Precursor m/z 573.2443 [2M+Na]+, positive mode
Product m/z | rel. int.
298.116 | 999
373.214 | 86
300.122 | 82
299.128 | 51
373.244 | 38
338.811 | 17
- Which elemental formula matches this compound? C14H17N3O3
- Major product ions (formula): 298.116 C14H17N3NaO3+
- MS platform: Bruker timsTOF Pro 2
- CE: stepped 20/40/60 eV
- CCS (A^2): 224.1
